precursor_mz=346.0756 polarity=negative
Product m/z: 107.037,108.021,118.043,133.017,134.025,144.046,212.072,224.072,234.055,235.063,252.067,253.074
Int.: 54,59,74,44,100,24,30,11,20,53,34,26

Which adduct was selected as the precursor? [M-H]-
Proposed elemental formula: C17H17NO5S
Fragmentation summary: 252.067 C15H10NO3-; 212.072 C13H10NO2-; 134.025 C7H4NO2-; 133.017 C7H3NO2-; 118.043 C8H6O-
Compound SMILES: CCS(=O)(=O)c1ccc(O)c(NC(=O)c2ccc3c(c2)CCO3)c1
MS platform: Bruker timsTOF Pro 2
Which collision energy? 60 eV
Collision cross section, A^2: 188.4
